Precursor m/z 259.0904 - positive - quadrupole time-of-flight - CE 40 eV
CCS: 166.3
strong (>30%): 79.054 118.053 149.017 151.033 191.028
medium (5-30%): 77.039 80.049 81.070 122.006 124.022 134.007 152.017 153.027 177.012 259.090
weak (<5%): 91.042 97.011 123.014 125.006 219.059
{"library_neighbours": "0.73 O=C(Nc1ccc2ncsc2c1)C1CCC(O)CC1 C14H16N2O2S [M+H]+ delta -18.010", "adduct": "[M+H]+", "neutral_mass": "258.0827", "candidate_formulas": "C14H14N2OS (+1.7 ppm), C11H12F2N2O3 (+5.9 ppm), C6H10F4N6O (-8.1 ppm); 27 CHNOPSFCl formulas within 10 ppm", "formula": "C14H14N2OS", "fragments": "191.028 C9H7N2OS+, 151.033 C7H7N2S+, 149.017 C7H5N2S+, 81.070 C6H9+, 79.054 C6H7+", "diagnostic_ions": "77.039 = phenyl", "smiles": "C#CCCCCC(=O)Nc1ccc2sncc2c1"}
